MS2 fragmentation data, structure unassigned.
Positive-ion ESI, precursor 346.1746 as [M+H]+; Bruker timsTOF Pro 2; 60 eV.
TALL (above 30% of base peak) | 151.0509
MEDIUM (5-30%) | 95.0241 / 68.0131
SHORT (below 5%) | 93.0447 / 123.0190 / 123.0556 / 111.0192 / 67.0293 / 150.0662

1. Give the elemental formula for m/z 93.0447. C5H5N2+
2. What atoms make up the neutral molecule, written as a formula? C16H22F3N3O2
3. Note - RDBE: 6
4. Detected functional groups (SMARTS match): amide, pyrazole, trifluoromethyl
5. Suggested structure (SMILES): O=C(c1cc2n(n1)CCCO2)N(CCC(F)(F)F)C1CCCCC1
